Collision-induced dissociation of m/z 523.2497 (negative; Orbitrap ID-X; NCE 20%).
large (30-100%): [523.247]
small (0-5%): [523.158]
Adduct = [M-H]-
Neutral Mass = 524.2570
Candidate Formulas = C27H36N6O3S (0.0 ppm), C18H40Cl2F2N8O3 (+0.2 ppm), C22H45ClF3N2O2PS (-1.9 ppm), C24H43ClFN2O5P (-2.4 ppm), C27H33FN6O4 (+4.3 ppm); 151 CHNOPSFCl formulas within 5 ppm
Formula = C27H36N6O3S
Rdbe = 13
